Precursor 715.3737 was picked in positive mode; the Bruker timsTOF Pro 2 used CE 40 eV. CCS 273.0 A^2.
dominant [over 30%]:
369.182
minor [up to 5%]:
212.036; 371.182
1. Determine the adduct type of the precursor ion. [2M+Na]+
2. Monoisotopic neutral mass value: 346.1926
3. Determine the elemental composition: C16H30N2O4S
4. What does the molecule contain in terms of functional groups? sulfone; urea; piperidine
5. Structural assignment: CC(C)COC1CCN(C(=O)NCC2(CS(C)(=O)=O)CC2)CC1
